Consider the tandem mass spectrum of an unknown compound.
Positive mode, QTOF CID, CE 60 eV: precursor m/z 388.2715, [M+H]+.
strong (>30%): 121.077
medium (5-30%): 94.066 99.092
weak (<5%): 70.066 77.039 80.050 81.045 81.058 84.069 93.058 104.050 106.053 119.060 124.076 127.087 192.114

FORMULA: C21H33N5O2
SMILES: CN(C(=O)CN1CCN(C(=O)C2CCc3[nH]ncc3C2)CC1)C1CCCCC1
